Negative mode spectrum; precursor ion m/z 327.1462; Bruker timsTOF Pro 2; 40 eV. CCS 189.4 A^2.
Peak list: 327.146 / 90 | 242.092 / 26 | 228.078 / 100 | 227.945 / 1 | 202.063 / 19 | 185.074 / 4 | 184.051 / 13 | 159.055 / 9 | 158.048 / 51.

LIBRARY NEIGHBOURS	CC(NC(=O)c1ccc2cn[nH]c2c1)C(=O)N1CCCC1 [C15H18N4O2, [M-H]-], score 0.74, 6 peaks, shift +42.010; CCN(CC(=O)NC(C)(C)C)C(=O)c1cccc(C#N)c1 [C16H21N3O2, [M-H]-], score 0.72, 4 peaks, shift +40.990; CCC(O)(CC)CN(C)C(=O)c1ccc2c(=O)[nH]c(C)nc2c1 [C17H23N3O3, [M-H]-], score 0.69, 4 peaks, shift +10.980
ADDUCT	[M-H]-
FORMULA	C17H20N4O3
FRAGMENTS	242.092 C13H12N3O2-, 228.078 C12H10N3O2-, 202.063 C10H8N3O2-, 184.051 C10H6N3O-, 159.055 C9H7N2O-, 158.048 C9H6N2O-
GROUPS	amide, lactam, benzene ring, pyrimidine
SMILES	Cc1nc2cc(C(=O)NC(C)CN3CCCC3=O)ccc2c(=O)[nH]1
